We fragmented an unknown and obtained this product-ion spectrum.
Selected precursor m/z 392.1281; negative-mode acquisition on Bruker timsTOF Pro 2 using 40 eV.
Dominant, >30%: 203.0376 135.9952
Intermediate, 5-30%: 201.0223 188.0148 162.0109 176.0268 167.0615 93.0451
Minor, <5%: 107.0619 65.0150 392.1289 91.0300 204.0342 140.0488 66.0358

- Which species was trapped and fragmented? [M-H]-
- From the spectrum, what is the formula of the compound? C21H20ClN5O
- SMILES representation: Cc1cc(C(=O)NC2CCN(c3ccccn3)C2)nc(-c2ccc(Cl)cc2)n1
